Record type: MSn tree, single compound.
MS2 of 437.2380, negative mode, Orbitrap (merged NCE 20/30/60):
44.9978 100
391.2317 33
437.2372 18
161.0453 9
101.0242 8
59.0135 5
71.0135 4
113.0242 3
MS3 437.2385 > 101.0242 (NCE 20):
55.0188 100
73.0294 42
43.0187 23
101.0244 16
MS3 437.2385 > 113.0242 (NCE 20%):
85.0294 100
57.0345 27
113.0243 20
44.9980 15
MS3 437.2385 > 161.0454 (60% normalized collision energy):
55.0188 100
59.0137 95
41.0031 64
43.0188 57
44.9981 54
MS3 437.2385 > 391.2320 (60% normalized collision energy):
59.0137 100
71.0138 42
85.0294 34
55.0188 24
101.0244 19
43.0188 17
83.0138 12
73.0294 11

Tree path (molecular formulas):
C20H37O10- -(C16H32O7)-> C4H5O3-
C20H37O10- -(C15H32O7)-> C5H5O3-
C20H37O10- -(C14H28O5)-> C6H9O5-
C20H37O10- -(CH2O2)-> C19H35O8-
Q: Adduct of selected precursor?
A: [M+HCOO]-
Q: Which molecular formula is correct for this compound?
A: C19H36O8
Q: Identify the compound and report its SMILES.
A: CC(O)CCC1C(COC2OC(CO)C(O)C(O)C2O)CC(O)CC1(C)C
